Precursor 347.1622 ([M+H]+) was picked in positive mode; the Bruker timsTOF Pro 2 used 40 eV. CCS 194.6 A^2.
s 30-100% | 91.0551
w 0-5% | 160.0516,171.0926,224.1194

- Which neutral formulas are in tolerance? C19H18N6O (+2.1 ppm), C19H26N2S2 (+3.4 ppm), C12H23N6O4P (+8.9 ppm); 65 CHNOPSFCl formulas within 10 ppm
- Composition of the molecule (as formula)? C19H18N6O
- For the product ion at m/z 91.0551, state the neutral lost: C12H12N6O
- Common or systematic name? N-[(1-benzyl-1H-pyrazol-4-yl)methyl]-1-methyl-1H-pyrazolo[3,4-b]pyridine-5-carboxamide
- Assigned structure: Cn1ncc2cc(C(=O)NCc3cnn(Cc4ccccc4)c3)cnc21
